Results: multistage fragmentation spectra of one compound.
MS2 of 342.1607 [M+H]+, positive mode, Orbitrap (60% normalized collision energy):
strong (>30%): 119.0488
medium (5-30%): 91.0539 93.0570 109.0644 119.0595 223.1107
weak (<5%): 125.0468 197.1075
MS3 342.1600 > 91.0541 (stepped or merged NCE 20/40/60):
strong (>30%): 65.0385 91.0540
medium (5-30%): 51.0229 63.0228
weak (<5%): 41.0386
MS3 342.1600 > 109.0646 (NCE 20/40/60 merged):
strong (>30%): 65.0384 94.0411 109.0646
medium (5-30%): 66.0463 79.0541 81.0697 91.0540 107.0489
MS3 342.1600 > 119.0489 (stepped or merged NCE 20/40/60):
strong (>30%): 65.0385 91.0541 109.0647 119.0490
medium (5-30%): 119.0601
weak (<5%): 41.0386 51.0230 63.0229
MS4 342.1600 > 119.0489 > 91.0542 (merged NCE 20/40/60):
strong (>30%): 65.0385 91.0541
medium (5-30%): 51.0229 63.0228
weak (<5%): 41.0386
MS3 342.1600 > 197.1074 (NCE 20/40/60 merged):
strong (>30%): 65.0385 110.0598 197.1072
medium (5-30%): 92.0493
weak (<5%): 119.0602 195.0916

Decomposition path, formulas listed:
C22H20N3O+ -(C15H13N3O)-> C7H7+
C22H20N3O+ -(C14H13N3)-> C8H7O+ -(CO)-> C7H7+
Question: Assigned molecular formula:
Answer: C22H19N3O
Question: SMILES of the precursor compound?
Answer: n1c(-c2ccccc2)c(NC(=O)c2cccc(C)c2)n2ccc(C)cc12
